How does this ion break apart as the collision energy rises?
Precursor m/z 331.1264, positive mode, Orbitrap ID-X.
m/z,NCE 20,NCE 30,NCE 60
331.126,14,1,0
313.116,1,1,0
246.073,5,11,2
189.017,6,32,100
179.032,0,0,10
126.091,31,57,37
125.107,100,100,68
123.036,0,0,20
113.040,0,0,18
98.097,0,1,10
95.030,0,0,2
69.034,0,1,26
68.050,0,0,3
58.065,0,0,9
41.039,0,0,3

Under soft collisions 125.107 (C7H13N2+) leads; under hard collisions 189.017 (C8H4F3O2+) leads.
{"adduct": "[M+H]+", "fragments": "246.073 C11H11F3NO2+; 189.017 C8H4F3O2+; 126.091 C7H12NO+; 125.107 C7H13N2+; 98.097 C6H12N+; 69.034 C4H5O+", "formula": "C15H17F3N2O3", "smiles": "CC(CN1CCCC1=O)NC(=O)c1ccc(OC(F)(F)F)cc1"}
